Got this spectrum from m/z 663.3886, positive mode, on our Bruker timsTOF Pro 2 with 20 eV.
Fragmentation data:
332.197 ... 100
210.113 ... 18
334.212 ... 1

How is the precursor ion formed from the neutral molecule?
[2M+H]+
Chemical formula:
C18H25N3O3
How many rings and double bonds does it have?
8
Detected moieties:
amide, pyridine, piperidine
Compound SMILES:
C1COC(C(=O)N2CCCCC2C(=O)N(C)Cc2ccncc2)C1
